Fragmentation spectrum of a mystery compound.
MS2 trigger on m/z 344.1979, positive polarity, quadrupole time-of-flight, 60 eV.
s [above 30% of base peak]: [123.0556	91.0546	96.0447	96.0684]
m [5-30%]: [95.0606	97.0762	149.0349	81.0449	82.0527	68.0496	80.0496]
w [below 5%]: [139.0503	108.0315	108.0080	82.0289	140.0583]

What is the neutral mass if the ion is [M+H]+? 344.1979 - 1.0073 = 343.1906 Da.
Within 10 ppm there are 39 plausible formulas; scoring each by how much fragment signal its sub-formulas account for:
C12H25N9OS +1.0 ppm, 98%
C19H25N3O3 +3.0 ppm, 100%
C14H26ClN7O +5.5 ppm, 99%
C13H26N7O2P +6.0 ppm, 100%
C12H22FN9O2 +7.5 ppm, 100%
Tied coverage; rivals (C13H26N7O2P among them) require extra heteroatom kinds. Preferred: C19H25N3O3, +3.0 ppm, RDBE 9.
The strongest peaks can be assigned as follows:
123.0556 C6H7N2O+, loss of C13H19NO2
96.0684 C5H8N2+, loss of C14H18NO3
96.0447 C5H6NO+, loss of C14H20N2O2
95.0606 C5H7N2+, loss of C14H19NO3
91.0546 C7H7+, loss of C12H19N3O3; benzyl/tropylium
Substructure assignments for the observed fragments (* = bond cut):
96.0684 *Nc1cc(*)n(C)c1
96.0447 *CCC(C)NC(*)=O
95.0606 *Nc1cc(*)n(C)c1
91.0546 *Cc1ccccc1
The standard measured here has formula C19H25N3O3 and structure CCOC(=O)c1cc(NC(=O)NC(C)CCc2ccccc2)cn1C.
